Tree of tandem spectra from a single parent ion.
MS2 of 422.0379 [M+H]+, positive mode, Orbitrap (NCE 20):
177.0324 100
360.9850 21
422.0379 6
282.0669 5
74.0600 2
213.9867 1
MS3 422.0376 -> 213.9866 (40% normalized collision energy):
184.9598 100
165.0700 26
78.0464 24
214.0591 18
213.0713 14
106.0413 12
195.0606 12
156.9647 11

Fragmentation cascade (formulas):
C17H17BrF4NO2+ -(C9H8F4O)-> C8H9BrNO+
Question: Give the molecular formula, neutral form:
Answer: C17H16BrF4NO2
Question: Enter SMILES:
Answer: OCCNCc1cc(Br)ccc1OCc1ccc(F)c(C(F)(F)F)c1
Question: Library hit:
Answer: USP25/28 inhibitor AZ1
